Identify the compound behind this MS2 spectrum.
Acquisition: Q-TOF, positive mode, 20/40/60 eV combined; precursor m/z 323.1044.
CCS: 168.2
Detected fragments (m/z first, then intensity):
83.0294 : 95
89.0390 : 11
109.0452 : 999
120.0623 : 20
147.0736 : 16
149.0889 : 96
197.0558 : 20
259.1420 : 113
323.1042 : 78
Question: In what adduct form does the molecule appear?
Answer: [M+H]+
Question: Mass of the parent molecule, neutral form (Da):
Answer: 322.0963
Question: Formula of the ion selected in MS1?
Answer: C13H18F3N2O2S+
Question: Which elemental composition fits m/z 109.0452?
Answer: C7H6F+
Question: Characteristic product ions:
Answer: 109.0452 = fluorobenzyl
Question: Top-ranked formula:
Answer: C13H17F3N2O2S
Question: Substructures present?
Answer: tertiary amine, sulfonamide, benzene ring, piperazine, aryl fluoride
Question: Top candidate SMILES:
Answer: O=S(=O)(Cc1cccc(F)c1)N1CCN(CC(F)F)CC1
